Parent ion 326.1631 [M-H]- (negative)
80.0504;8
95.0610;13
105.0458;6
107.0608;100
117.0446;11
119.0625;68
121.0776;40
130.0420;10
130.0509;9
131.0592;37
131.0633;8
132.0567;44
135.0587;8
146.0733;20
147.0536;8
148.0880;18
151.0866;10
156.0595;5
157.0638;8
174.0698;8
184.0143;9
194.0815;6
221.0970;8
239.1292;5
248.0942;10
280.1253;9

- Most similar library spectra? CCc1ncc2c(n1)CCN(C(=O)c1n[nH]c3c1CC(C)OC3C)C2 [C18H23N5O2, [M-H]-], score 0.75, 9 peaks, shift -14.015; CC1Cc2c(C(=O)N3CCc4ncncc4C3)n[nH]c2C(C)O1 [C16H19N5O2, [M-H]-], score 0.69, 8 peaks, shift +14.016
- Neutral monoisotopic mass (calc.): 327.1695
- Elemental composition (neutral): C17H21N5O2
- Precursor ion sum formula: C17H20N5O2-
- Fragment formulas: 132.0567 C7H6N3-, 119.0625 C7H7N2-, 107.0608 C6H7N2-
- What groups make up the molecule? amide, pyrazole, pyrimidine
- What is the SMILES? Cc1ncc2c(n1)CCN(C(=O)c1n[nH]c3c1CC(C)OC3C)C2
- MS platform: Bruker timsTOF Pro 2
- CE: 60 eV
- Collision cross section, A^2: 199.6
